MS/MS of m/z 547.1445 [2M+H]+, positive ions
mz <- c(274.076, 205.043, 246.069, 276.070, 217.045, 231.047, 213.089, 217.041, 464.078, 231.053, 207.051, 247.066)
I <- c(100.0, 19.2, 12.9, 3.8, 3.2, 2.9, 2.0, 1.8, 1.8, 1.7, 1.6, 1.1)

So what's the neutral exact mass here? 273.0684
Deduce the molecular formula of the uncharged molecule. C12H11N5OS
Notes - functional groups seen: thiophene, pyrimidine
Write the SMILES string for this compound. c1nnn(C)c1C=Cc1nc(=O)c2c(C)csc2[nH]1
Instrument: Bruker timsTOF Pro 2
CE: 40 eV
CCS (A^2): 243.2
